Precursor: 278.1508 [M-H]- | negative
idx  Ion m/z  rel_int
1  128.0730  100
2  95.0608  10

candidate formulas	C14H21N3O3 (-0.8 ppm), C11H22FN3O4 (-4.9 ppm), C12H18FN7 (-9.7 ppm); 11 CHNOPSFCl formulas within 10 ppm
formula	C14H21N3O3
precursor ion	C14H20N3O3-
name	1-[3-(1,3-dimethyl-1H-pyrazol-4-yl)propanoyl]piperidine-2-carboxylic acid
smiles	Cc1nn(C)cc1CCC(=O)N1CCCCC1C(=O)O
instrument	Bruker timsTOF Pro 2
collision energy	60 eV
ccs	178.2
